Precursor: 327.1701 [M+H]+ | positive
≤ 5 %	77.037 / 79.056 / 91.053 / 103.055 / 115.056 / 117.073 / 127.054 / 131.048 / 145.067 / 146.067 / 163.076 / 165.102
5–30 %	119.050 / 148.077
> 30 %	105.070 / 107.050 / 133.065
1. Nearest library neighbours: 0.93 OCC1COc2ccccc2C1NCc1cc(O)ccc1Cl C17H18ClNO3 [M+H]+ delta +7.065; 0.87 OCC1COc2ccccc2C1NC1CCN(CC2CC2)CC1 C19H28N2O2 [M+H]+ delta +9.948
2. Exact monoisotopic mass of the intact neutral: 326.1630
3. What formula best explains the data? C19H22N2O3
4. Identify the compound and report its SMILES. C1Oc2ccccc2C(NCc2cccc(C(=O)NC)c2)C1CO
5. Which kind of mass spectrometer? Bruker timsTOF Pro 2
6. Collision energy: 40 eV
7. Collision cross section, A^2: 174.3
